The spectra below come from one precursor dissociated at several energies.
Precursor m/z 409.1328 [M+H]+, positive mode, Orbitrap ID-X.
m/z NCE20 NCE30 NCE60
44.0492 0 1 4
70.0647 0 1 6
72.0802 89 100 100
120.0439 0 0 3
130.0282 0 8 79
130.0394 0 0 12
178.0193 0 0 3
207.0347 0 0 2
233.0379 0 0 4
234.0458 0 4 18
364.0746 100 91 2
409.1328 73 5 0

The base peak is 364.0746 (C19H14N3O3S+) when the collision energy is low and 72.0802 (C4H10N+) when it is high.
Give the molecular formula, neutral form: C21H20N4O3S
SMILES: CN(C)CCN(C(=O)c1ccc(C#N)cc1)c1nc2cc3c(cc2s1)OCCO3
